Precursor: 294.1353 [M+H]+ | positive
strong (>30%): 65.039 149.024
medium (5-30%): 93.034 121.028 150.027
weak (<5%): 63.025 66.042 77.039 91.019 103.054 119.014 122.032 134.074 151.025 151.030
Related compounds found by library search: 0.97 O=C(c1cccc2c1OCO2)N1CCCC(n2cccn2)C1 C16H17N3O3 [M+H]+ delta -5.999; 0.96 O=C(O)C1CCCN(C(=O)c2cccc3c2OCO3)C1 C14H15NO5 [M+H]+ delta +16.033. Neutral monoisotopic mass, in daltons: 293.1263. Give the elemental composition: C15H19NO5. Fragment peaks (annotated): 149.024 C8H5O3+, 121.028 C7H5O2+, 65.039 C5H5+. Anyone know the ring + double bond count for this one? 7. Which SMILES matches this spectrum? CC(C)CN(CCC(=O)O)C(=O)c1cccc2c1OCO2. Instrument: Bruker timsTOF Pro 2. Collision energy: 60 eV. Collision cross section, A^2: 163.1.
